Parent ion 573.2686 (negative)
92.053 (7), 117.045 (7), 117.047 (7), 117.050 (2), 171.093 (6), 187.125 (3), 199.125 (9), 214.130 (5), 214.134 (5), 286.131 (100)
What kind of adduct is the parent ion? [2M-H]-. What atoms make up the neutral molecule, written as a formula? C14H17N5O2. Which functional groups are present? carboxylic acid; tertiary amine; benzene ring; piperidine. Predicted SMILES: O=C(O)C1CCCCN1Cc1nnnn1-c1ccccc1. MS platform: Bruker timsTOF Pro 2. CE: 20/40/60 eV combined. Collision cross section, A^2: 226.2.
